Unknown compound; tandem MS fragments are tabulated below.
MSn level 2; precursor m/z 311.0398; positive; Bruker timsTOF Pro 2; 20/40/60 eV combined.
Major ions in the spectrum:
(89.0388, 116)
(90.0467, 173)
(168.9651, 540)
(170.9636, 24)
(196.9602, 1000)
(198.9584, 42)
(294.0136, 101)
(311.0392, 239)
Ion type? [M+H]+
Mass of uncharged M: 310.0317
Any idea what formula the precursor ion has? C13H16BrN2O2+
What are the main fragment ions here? 196.9602 C8H6BrO+, 168.9651 C7H6Br+, 90.0467 C7H6+
Note: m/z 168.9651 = C7H6Br+
Neutral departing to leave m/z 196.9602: C5H10N2O
Q: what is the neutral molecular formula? C13H15BrN2O2
Degree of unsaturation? 7
Key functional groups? amide, benzene ring, pyrrolidine, aryl bromide
Top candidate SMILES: Cc1cc(Br)cc(C(=O)N2CCC(C(N)=O)C2)c1
